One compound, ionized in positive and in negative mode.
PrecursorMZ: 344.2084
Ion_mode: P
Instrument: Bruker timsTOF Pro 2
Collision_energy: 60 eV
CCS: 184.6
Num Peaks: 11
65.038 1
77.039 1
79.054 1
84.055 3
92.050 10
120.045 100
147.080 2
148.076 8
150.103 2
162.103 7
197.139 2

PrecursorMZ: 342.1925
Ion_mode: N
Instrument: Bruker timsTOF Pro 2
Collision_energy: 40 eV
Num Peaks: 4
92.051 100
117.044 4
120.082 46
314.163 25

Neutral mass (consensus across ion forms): 343.2011 from 344.2084 as [M+H]+; 343.1998 from 342.1925 as [M-H]-
FORMULA: C18H25N5O2
FRAGMENTS: from the [M+H]+ precursor, 162.103 C9H12N3+, 148.076 C9H10NO+, 120.045 C7H6NO+, 92.050 C6H6N+, 84.055 C3H6N3+
SMILES: Cn1cnnc1C1CC(O)C(CNC(=O)c2cc[nH]c2C2CCC2)C1
